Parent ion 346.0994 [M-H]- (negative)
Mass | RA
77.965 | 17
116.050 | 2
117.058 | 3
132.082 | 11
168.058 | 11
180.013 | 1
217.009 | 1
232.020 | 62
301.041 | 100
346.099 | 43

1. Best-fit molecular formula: C14H22ClN3O3S
2. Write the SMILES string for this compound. CC(C)c1ccc(Cl)c(S(=O)(=O)NCCNC(=O)N(C)C)c1
3. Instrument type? Bruker timsTOF Pro 2
4. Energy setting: stepped 20/40/60 eV
5. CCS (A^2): 197.8
